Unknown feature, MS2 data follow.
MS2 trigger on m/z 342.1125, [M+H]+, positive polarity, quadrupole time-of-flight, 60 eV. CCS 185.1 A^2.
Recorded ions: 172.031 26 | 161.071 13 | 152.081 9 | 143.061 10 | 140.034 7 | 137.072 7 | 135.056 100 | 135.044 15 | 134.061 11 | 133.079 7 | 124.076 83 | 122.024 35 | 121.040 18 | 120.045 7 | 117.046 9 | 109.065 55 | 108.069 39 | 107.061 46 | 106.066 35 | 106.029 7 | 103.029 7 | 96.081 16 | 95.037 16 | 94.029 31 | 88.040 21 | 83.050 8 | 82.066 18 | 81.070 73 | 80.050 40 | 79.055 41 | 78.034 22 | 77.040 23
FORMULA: C14H19N3O5S
SMILES: CNS(=O)(=O)c1ccc(C(=O)NC2(C)CC(C)(C)OC2=O)cn1
NAME: 6-(methylsulfamoyl)-N-(3,5,5-trimethyl-2-oxooxolan-3-yl)pyridine-3-carboxamide
